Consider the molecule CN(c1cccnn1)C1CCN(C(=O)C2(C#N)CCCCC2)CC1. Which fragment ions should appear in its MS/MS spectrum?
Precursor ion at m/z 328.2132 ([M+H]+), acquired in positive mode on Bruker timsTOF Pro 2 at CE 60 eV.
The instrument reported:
81.0705 100 C6H9+
110.0720 33 C5H8N3+
79.0548 25 C6H7+
108.0813 16 C7H10N+
84.0812 10 C5H10N+
67.0549 8 C5H7+
91.0551 8 C7H7+
82.0659 8 C5H8N+
CCS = 179.0
